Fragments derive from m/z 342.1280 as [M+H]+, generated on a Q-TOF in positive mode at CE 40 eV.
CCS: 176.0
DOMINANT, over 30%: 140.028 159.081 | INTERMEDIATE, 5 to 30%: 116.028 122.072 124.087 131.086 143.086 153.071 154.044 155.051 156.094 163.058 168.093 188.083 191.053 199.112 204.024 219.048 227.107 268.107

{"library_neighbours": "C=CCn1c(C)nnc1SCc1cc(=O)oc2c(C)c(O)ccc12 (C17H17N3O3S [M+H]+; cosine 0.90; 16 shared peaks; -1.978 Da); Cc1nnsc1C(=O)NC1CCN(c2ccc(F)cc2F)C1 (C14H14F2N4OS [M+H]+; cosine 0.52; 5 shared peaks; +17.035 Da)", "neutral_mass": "341.1198", "formula": "C18H19N3O2S", "fragments": "163.058 C10H11S+, 159.081 C11H11O+, 140.028 C5H6N3S+", "rdbe": "11", "smiles": "C=CCn1c(C)nnc1SCc1cc(=O)oc2cc(C)c(C)cc12"}
